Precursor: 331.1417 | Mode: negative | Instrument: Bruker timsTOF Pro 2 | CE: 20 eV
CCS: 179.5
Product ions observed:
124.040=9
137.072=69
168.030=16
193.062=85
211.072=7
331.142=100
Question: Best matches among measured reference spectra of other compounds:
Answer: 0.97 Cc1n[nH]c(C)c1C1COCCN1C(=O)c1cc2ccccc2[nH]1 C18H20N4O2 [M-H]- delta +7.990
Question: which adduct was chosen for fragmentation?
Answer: [M-H]-
Question: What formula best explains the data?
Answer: C16H20N4O4
Question: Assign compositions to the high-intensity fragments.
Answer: 211.072 C9H11N2O4-; 193.062 C9H9N2O3-; 137.072 C7H9N2O-; 124.040 C6H6NO2-
Question: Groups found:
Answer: ester, amide, methoxy, morpholine, pyrazole
Question: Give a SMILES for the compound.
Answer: COC(=O)c1ccc(C(=O)N2CCOCC2c2c(C)n[nH]c2C)[nH]1
